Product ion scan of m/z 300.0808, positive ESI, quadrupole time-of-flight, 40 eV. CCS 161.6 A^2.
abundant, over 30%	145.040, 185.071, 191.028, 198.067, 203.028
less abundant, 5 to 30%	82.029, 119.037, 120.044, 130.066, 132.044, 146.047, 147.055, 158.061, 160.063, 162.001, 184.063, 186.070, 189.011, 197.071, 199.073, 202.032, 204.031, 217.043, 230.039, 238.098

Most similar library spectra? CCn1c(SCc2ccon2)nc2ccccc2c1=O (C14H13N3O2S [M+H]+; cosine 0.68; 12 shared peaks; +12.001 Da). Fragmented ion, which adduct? [M+H]+. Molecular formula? C15H13N3O2S. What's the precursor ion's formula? C15H14N3O2S+. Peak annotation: 203.028 C10H7N2OS+, 191.028 C9H7N2OS+, 185.071 C11H9N2O+. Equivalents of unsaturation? 11. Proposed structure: C=CCn1c(SCc2ccon2)nc2ccccc2c1=O.
